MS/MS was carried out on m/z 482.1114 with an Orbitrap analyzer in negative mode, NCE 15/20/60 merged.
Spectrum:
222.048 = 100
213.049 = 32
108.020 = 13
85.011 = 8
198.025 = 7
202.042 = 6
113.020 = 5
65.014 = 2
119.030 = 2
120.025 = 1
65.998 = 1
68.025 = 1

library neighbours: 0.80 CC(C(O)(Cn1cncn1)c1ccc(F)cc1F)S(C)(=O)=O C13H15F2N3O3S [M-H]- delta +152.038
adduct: [M+HCOO]-
neutral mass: 437.1122
formula: C22H17F2N5OS
fragments: 213.049 C12H9N2S-; 113.020 C6H3F2-; 108.020 C4H2N3O-
smiles: CC(c1nc(-c2ccc(C#N)cc2)cs1)C(O)(Cn1cncn1)c1cc(F)ccc1F
name: Isavuconazole
